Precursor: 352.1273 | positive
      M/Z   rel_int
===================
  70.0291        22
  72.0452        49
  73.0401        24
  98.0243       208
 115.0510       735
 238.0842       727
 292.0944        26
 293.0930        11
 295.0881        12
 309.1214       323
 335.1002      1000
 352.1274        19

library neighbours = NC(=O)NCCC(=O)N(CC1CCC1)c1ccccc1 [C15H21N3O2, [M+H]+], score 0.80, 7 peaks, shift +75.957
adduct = [M+H]+
candidate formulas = C17H16F3N3O2 (+1.6 ppm), C15H15F6N3 (+8.6 ppm), C15H18FN5O2S (+10.0 ppm); 80 CHNOPSFCl formulas within 10 ppm
formula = C17H16F3N3O2
fragments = 335.1002 C17H14F3N2O2+, 309.1214 C16H16F3N2O+, 238.0842 C13H11F3N+, 115.0510 C4H7N2O2+, 98.0243 C4H4NO2+
smiles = NC(=O)NCCC(=O)Nc1ccc(-c2ccccc2)c(C(F)(F)F)c1
instrument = Bruker timsTOF Pro 2
collision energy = 20 eV
ccs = 188.0
